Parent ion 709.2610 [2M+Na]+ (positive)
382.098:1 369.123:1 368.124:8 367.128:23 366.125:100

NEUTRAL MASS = 343.1354
FORMULA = C18H21N3O2S
PRECURSOR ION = C36H42N6NaO4S2+
INSTRUMENT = Bruker timsTOF Pro 2
COLLISION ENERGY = 40 eV
CCS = 259.2
